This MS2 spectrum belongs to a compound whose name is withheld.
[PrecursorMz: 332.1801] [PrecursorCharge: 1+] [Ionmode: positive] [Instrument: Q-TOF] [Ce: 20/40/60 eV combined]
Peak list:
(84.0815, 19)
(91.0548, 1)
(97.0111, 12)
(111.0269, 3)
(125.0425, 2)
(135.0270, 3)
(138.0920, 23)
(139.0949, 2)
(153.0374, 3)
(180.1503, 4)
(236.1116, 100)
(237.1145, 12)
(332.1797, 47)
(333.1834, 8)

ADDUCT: [M+H]+
FORMULA: C18H25N3OS
NAME: 1-{2-[(3,5-dimethyl-1H-pyrazol-1-yl)methyl]pyrrolidin-1-yl}-4-(thiophen-2-yl)butan-1-one
SMILES: Cc1cc(C)n(CC2CCCN2C(=O)CCCc2cccs2)n1
